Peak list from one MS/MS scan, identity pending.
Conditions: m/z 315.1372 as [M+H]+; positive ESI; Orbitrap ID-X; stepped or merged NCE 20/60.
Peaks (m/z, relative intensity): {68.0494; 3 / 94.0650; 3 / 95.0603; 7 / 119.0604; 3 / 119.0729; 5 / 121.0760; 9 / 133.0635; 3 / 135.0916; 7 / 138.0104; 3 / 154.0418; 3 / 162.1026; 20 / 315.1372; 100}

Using [M+H]+, the arithmetic 315.1372 - 1.0073 gives 314.1299 Da for M.
Formula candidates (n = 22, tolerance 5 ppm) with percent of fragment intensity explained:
C17H19ClN4 +0.3 ppm, 100%
C13H20FN4O2P -2.8 ppm, 100%
C14H20ClFN4O -3.3 ppm, 100%
Fragment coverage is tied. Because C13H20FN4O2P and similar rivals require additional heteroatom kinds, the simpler C17H19ClN4 is chosen (+0.3 ppm; RDBE 10).
Annotated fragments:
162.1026 C9H12N3+, loss of C8H8ClN
154.0418 C8H9ClN+, loss of C9H11N3
121.0760 C7H9N2+, loss of C10H11ClN2
119.0729 C8H9N+, loss of C9H11ClN3
119.0604 C7H7N2+, loss of C10H13ClN2
68.0494 C4H6N+, loss of C13H14ClN3
Candidate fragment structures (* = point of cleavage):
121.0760 *c1ccnc(C2CC2)n1
119.0604 *c1ccnc(C2CC2)n1
The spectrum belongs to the C17H19ClN4 compound Clc1ccc(N2CCN(c3ccnc(C4CC4)n3)CC2)cc1.
